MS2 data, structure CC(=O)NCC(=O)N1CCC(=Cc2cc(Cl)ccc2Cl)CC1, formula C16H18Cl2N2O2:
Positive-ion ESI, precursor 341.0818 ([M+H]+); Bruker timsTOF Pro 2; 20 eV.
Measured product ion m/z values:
100.040 10
242.050 100
299.072 16
CCS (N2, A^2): 183.0
